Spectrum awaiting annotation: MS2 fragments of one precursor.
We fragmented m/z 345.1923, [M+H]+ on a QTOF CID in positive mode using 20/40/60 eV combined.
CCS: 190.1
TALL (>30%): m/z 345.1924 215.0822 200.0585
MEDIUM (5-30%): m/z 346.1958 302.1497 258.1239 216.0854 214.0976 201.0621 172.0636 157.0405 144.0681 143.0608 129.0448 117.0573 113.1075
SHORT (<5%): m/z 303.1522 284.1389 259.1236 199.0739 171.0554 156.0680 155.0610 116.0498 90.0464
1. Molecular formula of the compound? C18H24N4O3
2. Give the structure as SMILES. COc1ccc(C)cc1-n1ccc(C(=O)N2CCN(CCO)CC2)n1
